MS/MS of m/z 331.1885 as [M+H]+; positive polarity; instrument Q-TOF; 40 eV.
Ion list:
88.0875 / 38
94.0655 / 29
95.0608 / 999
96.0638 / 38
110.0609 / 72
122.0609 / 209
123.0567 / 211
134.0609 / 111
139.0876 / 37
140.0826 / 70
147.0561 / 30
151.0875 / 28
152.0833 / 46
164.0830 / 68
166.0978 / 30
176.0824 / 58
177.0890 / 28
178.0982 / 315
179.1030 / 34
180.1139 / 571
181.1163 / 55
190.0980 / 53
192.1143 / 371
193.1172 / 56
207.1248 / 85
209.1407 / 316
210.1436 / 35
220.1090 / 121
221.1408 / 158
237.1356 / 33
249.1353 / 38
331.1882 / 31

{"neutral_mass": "330.1804", "formula": "C16H22N6O2", "groups": "amide, phenol, aniline nitrogen, pyrrolidine, pyrazole, pyrimidine", "smiles": "Cc1ccn(CC(=O)N2CCC(c3cc(O)nc(N(C)C)n3)C2)n1"}
